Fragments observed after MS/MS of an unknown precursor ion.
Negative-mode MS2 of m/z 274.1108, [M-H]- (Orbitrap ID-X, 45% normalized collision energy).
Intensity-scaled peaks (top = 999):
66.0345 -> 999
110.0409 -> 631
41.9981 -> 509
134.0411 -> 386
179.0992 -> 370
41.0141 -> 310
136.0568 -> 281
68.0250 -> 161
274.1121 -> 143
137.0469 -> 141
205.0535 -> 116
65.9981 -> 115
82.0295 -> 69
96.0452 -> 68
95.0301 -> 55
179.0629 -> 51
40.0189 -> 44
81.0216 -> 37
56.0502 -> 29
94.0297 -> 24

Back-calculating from [M-H]-, 274.1108 + 1.0073 yields a neutral mass of 275.1181 Da.
Mass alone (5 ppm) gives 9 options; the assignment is C13H14FN5O, error -0.6 ppm, RDBE 9.
The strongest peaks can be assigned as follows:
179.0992 C10H12FN2-, loss of C3HN3O
137.0469 C5H5N4O-, loss of C8H8FN
136.0568 C8H7FN-, loss of C5H6N4O
134.0411 C8H5FN-, loss of C5H8N4O
110.0409 C6H5FN-, loss of C7H8N4O
82.0295 C4H4NO-, loss of C9H9FN4
68.0250 C2H2N3-, loss of C11H11FN2O
66.0345 C4H4N-, loss of C9H9FN4O
41.9981 CNO-, loss of C12H13FN4; cyanate
Identification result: 1-(4-fluorophenyl)-4-(1H-1,2,3-triazole-4-carbonyl)piperazine (C13H14FN5O) with SMILES O=C(c1cn[nH]n1)N1CCN(c2ccc(F)cc2)CC1.
A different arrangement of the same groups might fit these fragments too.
